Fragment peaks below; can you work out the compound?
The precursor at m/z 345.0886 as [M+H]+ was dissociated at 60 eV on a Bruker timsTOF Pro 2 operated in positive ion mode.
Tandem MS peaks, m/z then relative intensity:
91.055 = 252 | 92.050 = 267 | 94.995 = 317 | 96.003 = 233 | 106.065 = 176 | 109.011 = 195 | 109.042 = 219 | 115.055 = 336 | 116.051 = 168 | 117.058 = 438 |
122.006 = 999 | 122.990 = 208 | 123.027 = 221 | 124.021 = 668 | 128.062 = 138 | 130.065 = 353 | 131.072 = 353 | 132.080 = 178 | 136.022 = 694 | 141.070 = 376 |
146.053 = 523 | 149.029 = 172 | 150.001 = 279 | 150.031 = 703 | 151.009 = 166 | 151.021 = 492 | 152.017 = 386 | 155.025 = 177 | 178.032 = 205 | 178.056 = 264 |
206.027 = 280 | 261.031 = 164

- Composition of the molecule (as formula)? C15H15F3N2O2S
- Name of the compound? 4-oxo-N-(prop-2-en-1-yl)-N-(2,2,2-trifluoroethyl)-2,3,4,5-tetrahydro-1,5-benzothiazepine-7-carboxamide
- Elucidated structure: C=CCN(CC(F)(F)F)C(=O)c1ccc2c(c1)NC(=O)CCS2
